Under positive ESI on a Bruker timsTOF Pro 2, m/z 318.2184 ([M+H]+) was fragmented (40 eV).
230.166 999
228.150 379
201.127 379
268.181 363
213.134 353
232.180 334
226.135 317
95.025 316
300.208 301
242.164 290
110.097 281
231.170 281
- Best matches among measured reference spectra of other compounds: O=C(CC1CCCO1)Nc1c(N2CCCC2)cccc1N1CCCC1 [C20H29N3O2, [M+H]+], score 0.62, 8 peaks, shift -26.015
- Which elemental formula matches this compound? C18H27N3O2
- Precursor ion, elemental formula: C18H28N3O2+
- Major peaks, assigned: 268.181 C17H22N3+; 232.180 C14H22N3+; 230.166 C14H20N3+; 228.150 C14H18N3+; 226.135 C14H16N3+
- Key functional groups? amide; methoxy; aniline nitrogen; benzene ring; pyrrolidine
- Candidate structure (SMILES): COC(C)C(=O)Nc1c(N2CCCC2)cccc1N1CCCC1
